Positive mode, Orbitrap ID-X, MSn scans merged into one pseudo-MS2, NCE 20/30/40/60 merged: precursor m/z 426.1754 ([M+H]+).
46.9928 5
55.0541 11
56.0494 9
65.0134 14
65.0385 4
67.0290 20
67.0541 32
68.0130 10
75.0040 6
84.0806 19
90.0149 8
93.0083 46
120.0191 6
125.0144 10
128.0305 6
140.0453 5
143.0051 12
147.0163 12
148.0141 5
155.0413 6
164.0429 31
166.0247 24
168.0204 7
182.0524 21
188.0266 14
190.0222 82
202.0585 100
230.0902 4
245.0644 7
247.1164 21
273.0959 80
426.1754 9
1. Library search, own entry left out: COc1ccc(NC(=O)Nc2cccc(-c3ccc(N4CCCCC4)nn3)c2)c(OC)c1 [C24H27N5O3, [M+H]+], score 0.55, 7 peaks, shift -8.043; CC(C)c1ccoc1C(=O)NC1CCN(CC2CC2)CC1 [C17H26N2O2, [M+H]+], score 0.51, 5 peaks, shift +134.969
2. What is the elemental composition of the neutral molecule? C19H22F3N5O3
3. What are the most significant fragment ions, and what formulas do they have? 273.0959 C11H12F3N4O+, 202.0585 C8H7F3N3+, 67.0541 C5H7+
4. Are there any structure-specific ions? 84.0806 = tetrahydropyridinium (piperidine type)
5. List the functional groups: methoxy, urea, benzene ring, piperidine, pyrimidine, trifluoromethyl
6. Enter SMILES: COc1ccc(NC(=O)N2CCC(Nc3cc(C(F)(F)F)ncn3)CC2)cc1OC
